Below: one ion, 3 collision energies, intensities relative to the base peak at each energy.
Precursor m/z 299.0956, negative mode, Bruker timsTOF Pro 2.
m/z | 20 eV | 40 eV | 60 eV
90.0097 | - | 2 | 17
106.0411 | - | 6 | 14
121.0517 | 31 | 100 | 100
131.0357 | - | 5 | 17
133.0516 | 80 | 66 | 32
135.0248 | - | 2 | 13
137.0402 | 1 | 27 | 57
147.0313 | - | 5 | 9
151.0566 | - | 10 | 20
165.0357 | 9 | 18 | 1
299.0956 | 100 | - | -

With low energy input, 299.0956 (C15H12FN4O2-) is the prominent product ion; with high energy input, 121.0517 (C5H5N4-) is.
Adduct: [M-H]-
Fragments: 165.0357 C9H6FO2-; 151.0566 C9H8FO-; 135.0248 C8H4FO-; 133.0516 C6H5N4-; 131.0357 C6H3N4-; 121.0517 C5H5N4-; 106.0411 C5H4N3-; 90.0097 C4N3-
Formula: C15H13FN4O2
Smiles: Cc1n[nH]c(NC(=O)C2COc3ccc(F)cc3C2)c1C#N
